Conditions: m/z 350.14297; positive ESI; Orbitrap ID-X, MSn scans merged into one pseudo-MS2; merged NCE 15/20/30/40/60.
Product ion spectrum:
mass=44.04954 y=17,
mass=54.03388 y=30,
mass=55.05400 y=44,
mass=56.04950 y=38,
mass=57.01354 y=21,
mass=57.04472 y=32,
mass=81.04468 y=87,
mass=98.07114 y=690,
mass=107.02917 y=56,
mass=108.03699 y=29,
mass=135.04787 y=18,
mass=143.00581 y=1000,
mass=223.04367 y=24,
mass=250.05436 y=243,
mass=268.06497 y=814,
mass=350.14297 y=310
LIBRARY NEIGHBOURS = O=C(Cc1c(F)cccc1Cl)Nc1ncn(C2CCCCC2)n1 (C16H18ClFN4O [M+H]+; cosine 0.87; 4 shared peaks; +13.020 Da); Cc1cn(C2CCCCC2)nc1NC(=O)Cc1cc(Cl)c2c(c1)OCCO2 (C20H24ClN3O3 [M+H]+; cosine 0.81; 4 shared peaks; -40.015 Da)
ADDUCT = [M+H]+
NEUTRAL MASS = 349.1357
FORMULA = C18H21ClFN3O
GROUPS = amide, benzene ring, pyrazole, aryl fluoride, aryl chloride
SMILES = Clc1cc(CC(=O)Nc2cc(C)nn2C2CCCCC2)ccc1F
